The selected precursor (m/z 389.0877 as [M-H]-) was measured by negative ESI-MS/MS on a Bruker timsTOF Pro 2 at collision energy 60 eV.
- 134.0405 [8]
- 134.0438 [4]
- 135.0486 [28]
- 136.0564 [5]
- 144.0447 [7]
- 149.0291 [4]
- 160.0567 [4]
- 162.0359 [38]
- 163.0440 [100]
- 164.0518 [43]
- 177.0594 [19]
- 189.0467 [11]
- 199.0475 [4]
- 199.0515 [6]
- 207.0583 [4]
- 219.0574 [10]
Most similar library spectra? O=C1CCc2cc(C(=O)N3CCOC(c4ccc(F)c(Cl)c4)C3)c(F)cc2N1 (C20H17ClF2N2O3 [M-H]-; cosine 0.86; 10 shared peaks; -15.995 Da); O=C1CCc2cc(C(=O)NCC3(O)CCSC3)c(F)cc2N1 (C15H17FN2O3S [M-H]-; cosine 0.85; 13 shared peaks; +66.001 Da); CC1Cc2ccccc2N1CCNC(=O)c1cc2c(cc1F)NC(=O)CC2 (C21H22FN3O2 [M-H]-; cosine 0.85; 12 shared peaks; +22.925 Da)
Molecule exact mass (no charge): 390.0947
Assigned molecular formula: C20H17ClF2N2O2
What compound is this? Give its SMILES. O=C1CCc2cc(C(=O)NCC3(c4ccc(F)cc4Cl)CC3)c(F)cc2N1
